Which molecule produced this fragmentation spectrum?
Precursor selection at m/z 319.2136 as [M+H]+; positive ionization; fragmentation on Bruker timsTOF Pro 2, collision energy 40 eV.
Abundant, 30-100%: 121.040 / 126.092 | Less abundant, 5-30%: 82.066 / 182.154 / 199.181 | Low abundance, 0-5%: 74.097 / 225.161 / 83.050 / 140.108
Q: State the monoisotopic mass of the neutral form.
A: 318.2056
Q: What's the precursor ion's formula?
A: C17H27N4O2+
Q: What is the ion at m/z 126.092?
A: C7H12NO+
Q: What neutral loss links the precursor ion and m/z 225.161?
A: C5H6N2
Q: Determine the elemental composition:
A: C17H26N4O2
Q: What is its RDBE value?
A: 7
Q: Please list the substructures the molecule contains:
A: amide; urea; pyridine; piperidine
Q: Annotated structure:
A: CC(C)N(C)C(=O)CC1CCN(C(=O)Nc2ccncc2)CC1
Q: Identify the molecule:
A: 4-{[methyl(propan-2-yl)carbamoyl]methyl}-N-(pyridin-4-yl)piperidine-1-carboxamide
